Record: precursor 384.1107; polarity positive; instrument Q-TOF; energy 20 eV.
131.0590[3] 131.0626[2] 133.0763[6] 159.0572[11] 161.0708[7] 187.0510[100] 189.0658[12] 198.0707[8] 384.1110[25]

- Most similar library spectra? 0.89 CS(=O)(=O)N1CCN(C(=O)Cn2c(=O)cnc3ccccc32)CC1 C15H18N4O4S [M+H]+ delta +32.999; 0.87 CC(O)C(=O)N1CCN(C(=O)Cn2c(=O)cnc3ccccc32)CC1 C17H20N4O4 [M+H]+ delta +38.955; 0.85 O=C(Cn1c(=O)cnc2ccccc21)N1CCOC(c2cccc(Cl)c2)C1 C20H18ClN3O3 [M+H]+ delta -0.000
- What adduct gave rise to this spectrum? [M+H]+
- Mass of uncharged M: 383.1037
- Formula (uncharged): C20H18ClN3O3
- Please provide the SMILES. O=C(Cn1c(=O)cnc2ccccc21)N1CCOC(c2ccc(Cl)cc2)C1
